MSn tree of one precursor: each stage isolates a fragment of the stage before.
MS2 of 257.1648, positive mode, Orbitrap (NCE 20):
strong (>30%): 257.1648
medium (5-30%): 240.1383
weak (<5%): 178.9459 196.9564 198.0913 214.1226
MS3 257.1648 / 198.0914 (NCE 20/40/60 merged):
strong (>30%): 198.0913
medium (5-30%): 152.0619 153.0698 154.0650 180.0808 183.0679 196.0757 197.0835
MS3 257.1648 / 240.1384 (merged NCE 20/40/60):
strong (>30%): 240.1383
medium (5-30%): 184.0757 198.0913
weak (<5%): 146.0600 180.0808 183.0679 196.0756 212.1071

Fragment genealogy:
C16H21N2O+, minus C3H9N gives C13H12NO+
C16H21N2O+, minus H3N gives C16H18NO+
1. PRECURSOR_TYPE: [M+H]+
2. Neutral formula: C16H20N2O
3. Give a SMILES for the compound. CC1=CC2Cc3[nH]c(=O)ccc3C3(C1)NCCCC23
4. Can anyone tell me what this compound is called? huperzine b
